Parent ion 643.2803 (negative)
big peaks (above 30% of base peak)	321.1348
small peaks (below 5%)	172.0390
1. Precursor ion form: [2M-H]-
2. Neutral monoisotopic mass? 322.1430
3. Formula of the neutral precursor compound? C18H18N4O2
4. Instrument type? Bruker timsTOF Pro 2
5. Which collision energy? 40 eV
6. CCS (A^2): 239.9
